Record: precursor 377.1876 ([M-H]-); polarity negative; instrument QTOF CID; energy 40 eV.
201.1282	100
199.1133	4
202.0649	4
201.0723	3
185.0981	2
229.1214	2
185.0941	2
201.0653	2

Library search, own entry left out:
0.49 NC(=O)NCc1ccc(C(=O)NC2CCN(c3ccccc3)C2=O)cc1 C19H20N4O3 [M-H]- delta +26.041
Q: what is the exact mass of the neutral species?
378.1943
Candidate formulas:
C23H26N2O3 (+1.4 ppm), C12H29ClF2N6O3 (-2.4 ppm), C21H31O4P (-3.0 ppm), C10H28F2N8O3S (-6.4 ppm); 63 CHNOPSFCl formulas within 10 ppm
What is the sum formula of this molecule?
C23H26N2O3
Peak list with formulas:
201.1282 C14H17O-, 199.1133 C14H15O-
Elucidated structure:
O=C(N)c1ccc(CNC(=O)C2CC23CCOc2ccc(C(C)C)cc23)cc1
